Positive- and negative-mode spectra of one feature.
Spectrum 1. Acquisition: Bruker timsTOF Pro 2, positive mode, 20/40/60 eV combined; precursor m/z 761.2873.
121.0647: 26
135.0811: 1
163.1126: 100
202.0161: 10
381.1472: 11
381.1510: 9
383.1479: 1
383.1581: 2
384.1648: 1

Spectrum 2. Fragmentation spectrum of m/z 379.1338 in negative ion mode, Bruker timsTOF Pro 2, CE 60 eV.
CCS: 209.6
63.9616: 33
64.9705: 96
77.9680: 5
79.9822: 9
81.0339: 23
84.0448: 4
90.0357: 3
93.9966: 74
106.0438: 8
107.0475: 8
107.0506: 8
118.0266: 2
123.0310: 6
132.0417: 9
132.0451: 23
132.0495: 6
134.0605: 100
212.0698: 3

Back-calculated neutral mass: 380.1400 from 761.2873 as [2M+H]+, 380.1411 from 379.1338 as [M-H]-.
Question: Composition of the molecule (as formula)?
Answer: C18H24N2O5S
Question: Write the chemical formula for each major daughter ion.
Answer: from the [M-H]- precursor, 134.0605 C8H8NO-; 132.0451 C8H6NO-; 93.9966 CH4NO2S-; 64.9705 HO2S-; 63.9616 O2S-
Question: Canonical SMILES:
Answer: CCCOc1ccc(CNC(=O)c2cc(S(=O)(=O)NC)oc2C)c(C)c1
